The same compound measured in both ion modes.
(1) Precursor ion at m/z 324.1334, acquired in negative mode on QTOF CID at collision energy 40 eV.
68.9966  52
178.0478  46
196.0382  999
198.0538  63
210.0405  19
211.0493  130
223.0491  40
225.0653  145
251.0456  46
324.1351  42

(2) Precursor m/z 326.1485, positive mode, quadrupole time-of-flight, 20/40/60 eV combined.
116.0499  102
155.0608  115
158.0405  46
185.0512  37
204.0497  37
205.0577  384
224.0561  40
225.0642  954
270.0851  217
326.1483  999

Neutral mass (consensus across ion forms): 325.1407 from 324.1334 as [M-H]-; 325.1412 from 326.1485 as [M+H]+
FORMULA	C16H18F3N3O
FRAGMENTS	from the [M+H]+ precursor, 270.0851 C12H11F3N3O+, 225.0642 C11H8F3N2+, 205.0577 C11H7F2N2+, 158.0405 C10H5FN+, 155.0608 C10H7N2+
SMILES	c1ccc2nc(C(F)(F)F)cc(NCC(=O)NC(C)(C)C)c2c1
